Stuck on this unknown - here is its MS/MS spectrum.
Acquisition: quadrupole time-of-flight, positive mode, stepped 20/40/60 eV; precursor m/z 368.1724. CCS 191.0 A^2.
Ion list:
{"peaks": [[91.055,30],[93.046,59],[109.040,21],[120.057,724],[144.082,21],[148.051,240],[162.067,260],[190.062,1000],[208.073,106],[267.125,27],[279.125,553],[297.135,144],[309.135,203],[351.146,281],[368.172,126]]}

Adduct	[M+H]+
Formula	C19H21N5O3
Groups	amide; benzene ring; pyrazole
Smiles	O=C(c1nc(-c2cnn(C)c2)oc1C)N(CCC(N)=O)c1cccc(C)c1
